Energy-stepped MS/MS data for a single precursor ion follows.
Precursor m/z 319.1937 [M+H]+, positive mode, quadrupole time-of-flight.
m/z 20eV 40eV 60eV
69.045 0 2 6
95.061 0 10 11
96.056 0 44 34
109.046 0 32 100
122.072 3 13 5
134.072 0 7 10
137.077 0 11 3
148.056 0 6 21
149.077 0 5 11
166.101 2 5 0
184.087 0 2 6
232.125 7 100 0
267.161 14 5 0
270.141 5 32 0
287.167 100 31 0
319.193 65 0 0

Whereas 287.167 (C16H20FN4+) is the most intense fragment under gentle conditions, 109.046 (C7H6F+) prevails under harsh ones.
Main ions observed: 287.167 C16H20FN4+, 270.141 C16H17FN3+, 149.077 C10H10F+, 148.056 C9H7FN+, 137.077 C9H10F+, 109.046 C7H6F+
Which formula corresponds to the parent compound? C17H23FN4O
Any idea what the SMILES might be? COCc1nc2n(n1)CC(NCC(C)c1ccc(F)cc1)CC2
